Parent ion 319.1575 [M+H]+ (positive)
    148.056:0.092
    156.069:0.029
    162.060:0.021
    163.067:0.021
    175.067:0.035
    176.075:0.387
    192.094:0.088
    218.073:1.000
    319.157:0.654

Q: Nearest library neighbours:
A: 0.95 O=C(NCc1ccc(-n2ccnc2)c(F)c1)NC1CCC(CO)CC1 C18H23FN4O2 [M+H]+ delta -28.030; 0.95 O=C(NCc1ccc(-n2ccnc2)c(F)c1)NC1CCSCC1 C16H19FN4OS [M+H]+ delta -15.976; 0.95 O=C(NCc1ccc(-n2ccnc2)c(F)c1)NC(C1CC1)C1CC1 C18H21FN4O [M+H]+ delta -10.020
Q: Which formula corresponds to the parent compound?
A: C16H19FN4O2
Q: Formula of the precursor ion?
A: C16H20FN4O2+
Q: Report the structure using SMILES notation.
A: CC1(NC(=O)NCc2ccc(-n3ccnc3)c(F)c2)CCOC1
Q: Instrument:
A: Bruker timsTOF Pro 2
Q: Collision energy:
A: stepped 20/40/60 eV
Q: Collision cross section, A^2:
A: 185.5
